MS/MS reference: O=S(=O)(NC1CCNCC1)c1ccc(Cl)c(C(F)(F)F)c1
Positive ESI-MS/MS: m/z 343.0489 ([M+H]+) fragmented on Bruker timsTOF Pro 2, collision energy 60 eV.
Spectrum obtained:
ion at 84.0816, 100 <C5H10N+>
ion at 178.9892, 10
ion at 82.0658, 10 <C5H8N+>
ion at 101.0424, 3
ion at 137.0694, 2
ion at 65.0372, 2 <C5H5+>
ion at 128.9926, 2
CCS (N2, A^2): 174.3
